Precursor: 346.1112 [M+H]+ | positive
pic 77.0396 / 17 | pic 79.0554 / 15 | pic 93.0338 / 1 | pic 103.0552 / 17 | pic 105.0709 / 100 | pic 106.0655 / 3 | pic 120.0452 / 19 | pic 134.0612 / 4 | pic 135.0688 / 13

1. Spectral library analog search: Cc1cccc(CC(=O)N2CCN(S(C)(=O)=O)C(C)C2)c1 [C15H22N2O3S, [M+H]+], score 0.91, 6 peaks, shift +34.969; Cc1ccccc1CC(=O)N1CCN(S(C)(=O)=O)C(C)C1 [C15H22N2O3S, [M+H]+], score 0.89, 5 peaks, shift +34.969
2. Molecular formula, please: C18H19NO4S
3. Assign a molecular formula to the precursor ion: C18H20NO4S+
4. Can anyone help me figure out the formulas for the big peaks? 135.0688 C8H9NO+; 105.0709 C8H9+; 103.0552 C8H7+; 79.0554 C6H7+; 77.0396 C6H5+
5. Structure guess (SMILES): CC(C(=O)N1CCOc2ccc(S(C)(=O)=O)cc21)c1ccccc1
6. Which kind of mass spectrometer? Bruker timsTOF Pro 2
7. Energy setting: 60 eV
8. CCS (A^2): 183.7
